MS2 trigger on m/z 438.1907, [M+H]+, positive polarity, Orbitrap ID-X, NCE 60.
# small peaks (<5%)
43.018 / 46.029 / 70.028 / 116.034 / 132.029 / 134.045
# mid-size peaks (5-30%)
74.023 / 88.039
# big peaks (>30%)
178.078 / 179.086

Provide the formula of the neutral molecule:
C25H27NO6
How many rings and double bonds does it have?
13
Moieties:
carboxylic acid, ester, carbamate, benzene ring
In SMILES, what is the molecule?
O=C(CC(NC(=O)OCC1c2ccccc2-c2ccccc21)C(=O)O)OC1CCCCC1
What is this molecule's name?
Fmoc-Asp(OcHex)-OH
